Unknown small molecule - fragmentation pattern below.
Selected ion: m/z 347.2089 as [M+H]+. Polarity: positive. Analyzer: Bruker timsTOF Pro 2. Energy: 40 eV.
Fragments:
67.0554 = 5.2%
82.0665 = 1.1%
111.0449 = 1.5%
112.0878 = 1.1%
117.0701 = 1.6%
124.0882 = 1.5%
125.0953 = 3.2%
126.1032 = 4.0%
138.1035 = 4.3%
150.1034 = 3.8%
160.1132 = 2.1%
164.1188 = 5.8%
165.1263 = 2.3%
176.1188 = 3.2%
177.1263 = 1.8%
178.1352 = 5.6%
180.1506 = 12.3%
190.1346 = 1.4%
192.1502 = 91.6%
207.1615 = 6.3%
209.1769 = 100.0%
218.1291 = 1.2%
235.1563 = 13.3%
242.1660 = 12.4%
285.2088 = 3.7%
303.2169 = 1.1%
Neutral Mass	346.2005
Fragments	235.1563 C12H19N4O+, 209.1769 C11H21N4+, 207.1615 C11H19N4+, 192.1502 C11H18N3+, 180.1506 C10H18N3+
Formula	C18H26N4O3
Groups	carboxylic acid; amide; piperidine
Smiles	CC(C)c1nc(CC2CCN(C(=O)C3(C(=O)O)CC=CC3)CC2)n[nH]1
Name	1-(4-{[5-(propan-2-yl)-1H-1,2,4-triazol-3-yl]methyl}piperidine-1-carbonyl)cyclopent-3-ene-1-carboxylic acid
